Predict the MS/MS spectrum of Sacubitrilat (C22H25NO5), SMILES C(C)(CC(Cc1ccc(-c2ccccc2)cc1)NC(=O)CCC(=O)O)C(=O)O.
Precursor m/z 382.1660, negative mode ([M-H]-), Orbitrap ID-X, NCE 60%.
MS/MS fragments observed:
41.9981 6 CNO-
55.0185 4 C3H3O-
70.0294 2 C3H4NO-
72.0451 7 C3H6NO-
98.0244 100 C4H4NO2-
99.0084 12 C4H3O3-
114.0558 4 C5H8NO2-
116.0350 4 C4H6NO3-
167.0864 46 C13H11-
